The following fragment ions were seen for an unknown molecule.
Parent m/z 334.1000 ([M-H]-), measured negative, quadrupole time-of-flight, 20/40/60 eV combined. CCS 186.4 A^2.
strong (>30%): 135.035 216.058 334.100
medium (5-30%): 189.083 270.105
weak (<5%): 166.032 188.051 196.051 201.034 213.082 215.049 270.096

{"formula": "C16H15F2N3O3", "smiles": "Cn1cc(C(=O)N2CCC(C(=O)O)C2)c(-c2ccc(F)cc2F)n1"}
